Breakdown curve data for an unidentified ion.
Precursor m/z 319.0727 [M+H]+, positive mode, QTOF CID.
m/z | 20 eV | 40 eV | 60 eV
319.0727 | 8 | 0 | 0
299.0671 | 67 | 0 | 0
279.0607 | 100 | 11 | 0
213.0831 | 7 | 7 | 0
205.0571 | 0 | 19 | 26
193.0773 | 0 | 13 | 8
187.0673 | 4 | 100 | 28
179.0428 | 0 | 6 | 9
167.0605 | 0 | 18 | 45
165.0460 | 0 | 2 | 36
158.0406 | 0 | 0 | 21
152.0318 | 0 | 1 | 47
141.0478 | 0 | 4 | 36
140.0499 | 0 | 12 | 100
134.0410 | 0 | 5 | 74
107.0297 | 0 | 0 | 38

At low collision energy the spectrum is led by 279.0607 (C13H12FN2O2S+); at high energy, 140.0499 (C10H6N+) takes over.
Which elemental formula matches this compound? C13H13F3N2O2S
Suggested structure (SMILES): N#Cc1ccc(C(F)(F)F)c(NCC2CCCS2(=O)=O)c1
